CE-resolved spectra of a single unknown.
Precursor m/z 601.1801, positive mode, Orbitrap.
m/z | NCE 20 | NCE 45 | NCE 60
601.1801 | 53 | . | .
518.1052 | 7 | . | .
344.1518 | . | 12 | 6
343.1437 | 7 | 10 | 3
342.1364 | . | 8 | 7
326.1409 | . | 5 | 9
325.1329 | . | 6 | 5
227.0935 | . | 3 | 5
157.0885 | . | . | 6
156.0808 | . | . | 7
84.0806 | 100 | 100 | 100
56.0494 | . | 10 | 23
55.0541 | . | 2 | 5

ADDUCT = [M+H]+
FORMULA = C31H29ClN6O3S
CLASS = Pyrimidines and pyrimidine derivatives
SMILES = Cc1ccc2c(NS(=O)(=O)c3ccccc3Cl)cccc2c1Oc1ncccc1-c1ccnc(NC2CCCNC2)n1
NAME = Kira8
